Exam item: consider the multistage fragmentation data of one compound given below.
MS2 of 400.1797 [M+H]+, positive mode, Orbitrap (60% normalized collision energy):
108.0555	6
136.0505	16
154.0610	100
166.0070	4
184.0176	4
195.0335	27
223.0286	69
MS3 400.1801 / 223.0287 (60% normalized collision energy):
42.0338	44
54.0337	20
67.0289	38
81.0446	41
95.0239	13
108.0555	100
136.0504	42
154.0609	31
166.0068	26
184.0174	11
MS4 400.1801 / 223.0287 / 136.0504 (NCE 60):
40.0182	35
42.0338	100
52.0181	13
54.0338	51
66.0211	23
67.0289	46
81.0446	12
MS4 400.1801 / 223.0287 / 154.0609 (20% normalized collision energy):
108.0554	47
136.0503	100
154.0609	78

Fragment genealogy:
C20H26N5O2S+, minus C12H19N gives C8H7N4O2S+
{"formula": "C20H25N5O2S", "smiles": "CC(C)CCn1c(SCC(=O)N(C)c2ccccc2)nc2cn(C)nc2c1=O"}
